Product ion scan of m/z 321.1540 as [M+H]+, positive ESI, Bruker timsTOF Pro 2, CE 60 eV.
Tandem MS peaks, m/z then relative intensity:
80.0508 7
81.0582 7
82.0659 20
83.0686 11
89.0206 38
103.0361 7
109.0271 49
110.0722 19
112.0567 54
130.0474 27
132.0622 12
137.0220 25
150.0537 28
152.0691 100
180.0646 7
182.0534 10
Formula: C13H19F3N4O2
Smiles: COCCn1ccc(NC(=O)C2CN(C)CC2C(F)(F)F)n1
